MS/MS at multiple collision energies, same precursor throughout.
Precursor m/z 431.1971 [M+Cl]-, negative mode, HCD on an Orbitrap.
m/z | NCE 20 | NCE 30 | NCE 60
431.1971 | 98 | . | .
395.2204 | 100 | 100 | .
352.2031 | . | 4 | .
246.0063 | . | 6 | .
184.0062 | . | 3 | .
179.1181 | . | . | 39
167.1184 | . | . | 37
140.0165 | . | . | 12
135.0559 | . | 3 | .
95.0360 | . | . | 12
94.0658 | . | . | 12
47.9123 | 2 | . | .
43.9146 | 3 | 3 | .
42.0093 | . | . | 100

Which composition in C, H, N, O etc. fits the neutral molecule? C21H28N6O2. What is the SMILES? O=C(NC1CCN(C(=O)CCc2ccccc2)CC1)C1CCc2nnnn2CC1.
